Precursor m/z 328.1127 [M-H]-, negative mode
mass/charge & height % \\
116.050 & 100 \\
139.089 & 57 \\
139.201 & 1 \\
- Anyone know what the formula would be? C17H19N3O2S
- Assign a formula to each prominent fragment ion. 139.089 C7H11N2O-; 116.050 C8H6N-
- What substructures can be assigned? amide; thioether; benzene ring; indole
- Candidate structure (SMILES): O=C(NCC1CC1)C1CSCN1C(=O)c1c[nH]c2ccccc12
- Which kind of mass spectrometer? Bruker timsTOF Pro 2
- Energy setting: 60 eV
- CCS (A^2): 184.1
